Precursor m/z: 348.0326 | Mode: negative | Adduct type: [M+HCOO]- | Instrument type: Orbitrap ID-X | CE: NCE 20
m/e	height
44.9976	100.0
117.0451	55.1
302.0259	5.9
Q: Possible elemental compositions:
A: C15H7F2NO4 (+0.3 ppm), C13H10ClN5S (-0.5 ppm), C12H12Cl2FN3O (+0.8 ppm), C7H14FN3O5S2 (-4.9 ppm); 34 CHNOPSFCl formulas within 5 ppm
Q: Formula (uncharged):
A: C13H10ClN5S
Q: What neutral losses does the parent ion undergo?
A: CH2O2 (formic acid from the adduct) to 302.0259
Q: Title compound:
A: 3-Chloro-4-(1-phenyl-1H-tetrazol-5-ylsulfanyl)-phenylamine
Q: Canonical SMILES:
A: Nc1ccc(Sc2nnnn2-c2ccccc2)c(Cl)c1
